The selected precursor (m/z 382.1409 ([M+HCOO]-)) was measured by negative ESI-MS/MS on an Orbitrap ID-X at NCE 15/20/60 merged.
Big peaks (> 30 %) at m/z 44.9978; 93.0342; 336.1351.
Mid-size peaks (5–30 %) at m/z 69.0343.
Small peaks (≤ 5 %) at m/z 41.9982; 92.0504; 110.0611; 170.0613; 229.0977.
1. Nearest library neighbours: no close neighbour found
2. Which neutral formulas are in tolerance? C19H19N3O3 (+0.2 ppm), C12H19N9OS (-1.9 ppm), C12H25ClN5O2P (-2.2 ppm), C15H23F3NO2P (+2.5 ppm), C8H22ClF2N7O3 (-4.1 ppm); 25 CHNOPSFCl formulas within 5 ppm
3. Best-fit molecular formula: C19H19N3O3
4. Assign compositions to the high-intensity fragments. 336.1351 C19H18N3O3-; 93.0342 C6H5O-
5. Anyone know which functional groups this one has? amide, benzene ring, pyridine
6. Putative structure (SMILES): Cc1noc(C)c1CC(=O)NCc1cccnc1Oc1ccccc1
7. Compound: 2-(3,5-DIMETHYL-1,2-OXAZOL-4-YL)-N-[(2-PHENOXYPYRIDIN-3-YL)METHYL]ACETAMIDE
